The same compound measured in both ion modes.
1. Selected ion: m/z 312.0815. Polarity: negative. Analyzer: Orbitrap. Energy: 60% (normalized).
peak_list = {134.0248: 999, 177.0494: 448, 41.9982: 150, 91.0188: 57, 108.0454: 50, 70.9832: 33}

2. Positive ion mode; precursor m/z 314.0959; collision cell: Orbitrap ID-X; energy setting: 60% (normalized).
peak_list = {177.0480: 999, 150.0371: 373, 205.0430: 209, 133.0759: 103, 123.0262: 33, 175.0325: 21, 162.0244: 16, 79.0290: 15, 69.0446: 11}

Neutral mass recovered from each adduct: 313.0888 from 312.0815 as [M-H]-; 313.0886 from 314.0959 as [M+H]+.
FORMULA	C16H15N3O2S
FRAGMENTS	from the [M-H]- precursor, 177.0494 C9H9N2S-; 134.0248 C7H4NO2-; 108.0454 C6H6NO-; 91.0188 C6H3O-; 41.9982 CNO-
SMILES	Cc1cc(C)c2c(N)c(C(=O)Nc3cccc(O)c3)sc2n1
NAME	3-amino-N-(3-hydroxyphenyl)-4,6-dimethylthieno[2,3-b]pyridine-2-carboxamide
